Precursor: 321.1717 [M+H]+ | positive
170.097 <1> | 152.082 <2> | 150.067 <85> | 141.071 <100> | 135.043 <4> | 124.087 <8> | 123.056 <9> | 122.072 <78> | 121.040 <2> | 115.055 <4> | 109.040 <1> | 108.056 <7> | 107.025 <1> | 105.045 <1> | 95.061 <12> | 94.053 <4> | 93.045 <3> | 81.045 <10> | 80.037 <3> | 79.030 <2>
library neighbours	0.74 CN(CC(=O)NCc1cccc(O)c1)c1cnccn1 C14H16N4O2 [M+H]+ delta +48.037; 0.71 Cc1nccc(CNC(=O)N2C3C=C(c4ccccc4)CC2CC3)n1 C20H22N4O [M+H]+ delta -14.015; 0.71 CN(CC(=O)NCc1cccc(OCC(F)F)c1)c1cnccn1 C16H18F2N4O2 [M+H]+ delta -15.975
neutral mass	320.1637
formula	C19H20N4O
fragments	150.067 C7H8N3O+, 141.071 C11H9+, 124.087 C6H10N3+, 122.072 C6H8N3+, 108.056 C5H6N3+, 95.061 C5H7N2+, 94.053 C5H6N2+, 81.045 C4H5N2+
smiles	CN(Cc1ccc2ccccc2c1)C(=O)CN(C)c1cnccn1
instrument	Bruker timsTOF Pro 2
collision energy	40 eV
ccs	167.1
